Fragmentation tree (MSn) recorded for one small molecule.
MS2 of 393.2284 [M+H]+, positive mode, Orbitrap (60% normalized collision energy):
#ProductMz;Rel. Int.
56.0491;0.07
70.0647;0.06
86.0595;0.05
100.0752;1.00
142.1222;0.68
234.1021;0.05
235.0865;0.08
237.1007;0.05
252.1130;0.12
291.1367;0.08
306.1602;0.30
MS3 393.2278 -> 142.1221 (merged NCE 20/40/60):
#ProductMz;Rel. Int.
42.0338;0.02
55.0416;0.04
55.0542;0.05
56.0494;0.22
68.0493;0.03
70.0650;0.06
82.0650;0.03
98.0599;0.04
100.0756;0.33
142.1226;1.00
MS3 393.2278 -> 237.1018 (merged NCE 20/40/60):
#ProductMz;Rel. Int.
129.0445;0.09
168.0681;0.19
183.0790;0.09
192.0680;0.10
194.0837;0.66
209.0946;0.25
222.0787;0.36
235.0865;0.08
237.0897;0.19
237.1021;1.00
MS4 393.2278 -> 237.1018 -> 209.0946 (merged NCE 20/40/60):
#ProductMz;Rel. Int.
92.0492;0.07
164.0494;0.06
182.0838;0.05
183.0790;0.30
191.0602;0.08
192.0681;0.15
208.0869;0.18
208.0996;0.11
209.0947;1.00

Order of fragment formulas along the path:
C23H29N4O2+ -(C15H13N3O)-> C8H16NO+
C23H29N4O2+ -(C8H16N2O)-> C15H13N2O+ -(N2)-> C15H13O+
Predicted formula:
C23H28N4O2
So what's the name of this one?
2-(4-METHOXYPHENYL)-N-[1-(MORPHOLIN-4-YL)BUTAN-2-YL]QUINAZOLIN-4-AMINE
In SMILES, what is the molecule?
C1CN(CC(CC)Nc2nc(-c3ccc(OC)cc3)nc3ccccc23)CCO1
